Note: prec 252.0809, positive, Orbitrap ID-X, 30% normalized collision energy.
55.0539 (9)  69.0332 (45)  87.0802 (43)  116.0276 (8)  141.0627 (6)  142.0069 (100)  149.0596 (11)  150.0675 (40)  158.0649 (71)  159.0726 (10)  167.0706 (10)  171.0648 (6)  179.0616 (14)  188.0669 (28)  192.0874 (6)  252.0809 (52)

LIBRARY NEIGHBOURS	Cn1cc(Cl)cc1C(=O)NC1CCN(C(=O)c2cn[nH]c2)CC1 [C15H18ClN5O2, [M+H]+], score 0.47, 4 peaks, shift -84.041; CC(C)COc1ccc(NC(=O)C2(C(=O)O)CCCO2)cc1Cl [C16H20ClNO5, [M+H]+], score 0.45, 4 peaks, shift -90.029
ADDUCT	[M+H-H2O]+
NEUTRAL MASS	269.0834
FORMULA	C11H15N3O3S
SMILES	Cc1nnc(NC(=O)C2CCCCC2C(=O)O)s1
